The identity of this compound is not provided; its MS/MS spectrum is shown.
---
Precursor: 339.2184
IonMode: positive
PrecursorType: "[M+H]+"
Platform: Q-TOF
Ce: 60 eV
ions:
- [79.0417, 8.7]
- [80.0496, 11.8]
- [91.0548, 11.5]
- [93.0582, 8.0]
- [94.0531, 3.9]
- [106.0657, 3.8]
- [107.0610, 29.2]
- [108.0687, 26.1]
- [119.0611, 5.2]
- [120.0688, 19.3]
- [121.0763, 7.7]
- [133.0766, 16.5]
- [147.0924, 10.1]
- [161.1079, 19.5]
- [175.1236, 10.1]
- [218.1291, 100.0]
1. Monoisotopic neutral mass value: 338.2107
2. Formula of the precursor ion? C20H27N4O+
3. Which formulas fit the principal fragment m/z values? 218.1291 C12H16N3O+, 161.1079 C10H13N2+, 133.0766 C8H9N2+, 120.0688 C7H8N2+, 108.0687 C6H8N2+, 107.0610 C6H7N2+, 91.0548 C7H7+, 80.0496 C5H6N+
4. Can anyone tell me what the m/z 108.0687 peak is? C6H8N2+
5. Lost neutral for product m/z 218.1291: C8H11N
6. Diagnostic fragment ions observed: 91.0548 = benzyl/tropylium
7. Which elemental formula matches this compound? C20H26N4O
8. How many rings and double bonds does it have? 10
9. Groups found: aniline nitrogen; urea; benzene ring; pyridine; piperidine
10. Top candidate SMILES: CN(Cc1ccccc1)C(=O)NCC1CCN(c2ccncc2)CC1
